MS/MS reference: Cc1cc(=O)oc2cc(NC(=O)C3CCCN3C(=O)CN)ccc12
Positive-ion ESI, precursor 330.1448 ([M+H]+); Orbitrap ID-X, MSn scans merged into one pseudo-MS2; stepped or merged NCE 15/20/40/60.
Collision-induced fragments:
Big peaks (> 30 %)	70.0650 [C4H8N+]; 127.0866 [C6H11N2O+]; 155.0817 [C7H11N2O2+]
Mid-size peaks (5–30 %)	273.1236 [C15H17N2O3+]; 330.1454 [C17H20N3O4+]; 176.0708 [C10H10NO2+]
